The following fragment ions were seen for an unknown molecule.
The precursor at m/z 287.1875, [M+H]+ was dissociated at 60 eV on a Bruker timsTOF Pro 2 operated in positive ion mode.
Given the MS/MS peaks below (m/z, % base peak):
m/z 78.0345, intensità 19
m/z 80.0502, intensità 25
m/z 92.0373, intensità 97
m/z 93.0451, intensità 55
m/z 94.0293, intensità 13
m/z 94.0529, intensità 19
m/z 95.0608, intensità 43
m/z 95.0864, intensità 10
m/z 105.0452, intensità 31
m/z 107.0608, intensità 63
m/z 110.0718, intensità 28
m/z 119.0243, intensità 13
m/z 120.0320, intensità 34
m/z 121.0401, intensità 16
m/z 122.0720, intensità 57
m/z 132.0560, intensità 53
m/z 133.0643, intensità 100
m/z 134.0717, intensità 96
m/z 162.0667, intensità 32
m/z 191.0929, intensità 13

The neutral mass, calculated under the [M+H]+ assumption, is 287.1875 - 1.0073 = 286.1802 Da.
Note: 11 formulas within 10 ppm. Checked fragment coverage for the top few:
C13H23FN4O2 -1.0 ppm, 52%
C16H22N4O +3.0 ppm, 100%
C9H19FN10 +8.4 ppm, 80%
C13H26N4OS -8.8 ppm, 52%
C16H22N4O is favoured by the fragmentation data (+3.0 ppm; RDBE 8).
Formulas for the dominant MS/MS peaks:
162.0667 C8H8N3O+, loss of C8H15N
134.0717 C7H8N3+, loss of C9H15NO
132.0560 C7H6N3+, loss of C9H17NO
80.0502 C5H6N+, loss of C11H17N3O
78.0345 C5H4N+, loss of C11H19N3O
The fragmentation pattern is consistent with n12cc(C(=O)N(C)CC3CCCCC3)ccc1nnc2C, formula C16H22N4O.
